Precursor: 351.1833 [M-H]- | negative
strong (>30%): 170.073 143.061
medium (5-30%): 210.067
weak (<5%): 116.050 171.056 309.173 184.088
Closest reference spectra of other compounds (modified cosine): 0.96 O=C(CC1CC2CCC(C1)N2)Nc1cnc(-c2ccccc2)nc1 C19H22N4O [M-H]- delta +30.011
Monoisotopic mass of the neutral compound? 352.1899
Possible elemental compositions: C11H26FN8O2P (+1.5 ppm), C20H24N4O2 (+1.8 ppm), C18H29N2O3P (-2.8 ppm), C19H28O6 (+5.6 ppm), C18H34Cl2O2 (-8.5 ppm); 41 CHNOPSFCl formulas within 10 ppm
Which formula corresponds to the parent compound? C20H24N4O2
Precursor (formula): C20H23N4O2-
Proposed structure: CC(=O)N1CCC(CCC(=O)Nc2cnc(-c3ccccc3)nc2)CC1
What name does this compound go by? 3-(1-acetylpiperidin-4-yl)-N-(2-phenylpyrimidin-5-yl)propanamide
MS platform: Bruker timsTOF Pro 2
Energy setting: 60 eV
CCS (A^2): 196.8
